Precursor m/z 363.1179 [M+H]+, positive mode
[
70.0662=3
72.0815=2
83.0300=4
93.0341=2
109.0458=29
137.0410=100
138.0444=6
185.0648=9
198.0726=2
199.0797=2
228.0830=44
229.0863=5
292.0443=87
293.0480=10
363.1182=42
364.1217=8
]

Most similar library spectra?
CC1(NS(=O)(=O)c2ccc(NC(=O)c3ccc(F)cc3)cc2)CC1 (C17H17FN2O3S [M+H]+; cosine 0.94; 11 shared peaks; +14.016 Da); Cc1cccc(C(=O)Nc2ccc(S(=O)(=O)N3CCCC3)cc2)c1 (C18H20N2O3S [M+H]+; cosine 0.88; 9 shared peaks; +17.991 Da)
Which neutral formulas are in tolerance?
C18H19FN2O3S (+1.6 ppm), C13H14F4N6O2 (-2.2 ppm), C11H24Cl2N4O5 (-4.8 ppm), C15H23FN2O3S2 (-7.7 ppm), C23H19FOS (-9.5 ppm); 119 CHNOPSFCl formulas within 10 ppm
Which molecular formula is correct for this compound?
C18H19FN2O3S
Deduced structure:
Cc1cc(C(=O)Nc2ccc(S(=O)(=O)N3CCCC3)cc2)ccc1F
Instrument:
Bruker timsTOF Pro 2
Which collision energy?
stepped 20/40/60 eV
Collision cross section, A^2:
192.0
